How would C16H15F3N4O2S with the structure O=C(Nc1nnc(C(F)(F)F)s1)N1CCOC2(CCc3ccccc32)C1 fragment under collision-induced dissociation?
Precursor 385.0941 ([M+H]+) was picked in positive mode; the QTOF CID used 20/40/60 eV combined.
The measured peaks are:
385.095   29 <C16H16F3N4O2S+>
216.103   10 <C13H14NO2+>
195.979   20 <C4HF3N3OS+>
190.123   86 <C12H16NO+>
188.108   9
170.000   6 <C3H3F3N3S+>
154.066   6
145.089   10
144.081   4
129.070   100
128.063   29
127.055   12
85.970   4
Collision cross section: 182.9
